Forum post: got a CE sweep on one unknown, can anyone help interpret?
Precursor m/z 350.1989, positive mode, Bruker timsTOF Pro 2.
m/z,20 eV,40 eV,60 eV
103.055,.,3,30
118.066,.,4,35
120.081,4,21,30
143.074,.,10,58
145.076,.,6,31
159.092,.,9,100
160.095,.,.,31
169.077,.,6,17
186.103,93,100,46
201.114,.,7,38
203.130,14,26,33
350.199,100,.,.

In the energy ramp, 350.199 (C20H24N5O+) starts as the base peak and 159.092 (C10H11N2+) ends as it.
Ionized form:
[M+H]+
Which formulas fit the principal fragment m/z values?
203.130 C11H15N4+, 201.114 C11H13N4+, 186.103 C11H12N3+, 169.077 C11H9N2+, 159.092 C10H11N2+, 145.076 C9H9N2+, 143.074 C10H9N+, 120.081 C8H10N+
Write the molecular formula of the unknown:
C20H23N5O
Best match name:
2-amino-N-{[6-(3,5-dimethyl-1H-pyrazol-1-yl)pyridin-3-yl]methyl}-3-phenylpropanamide
Please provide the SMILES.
Cc1cc(C)n(-c2ccc(CNC(=O)C(N)Cc3ccccc3)cn2)n1
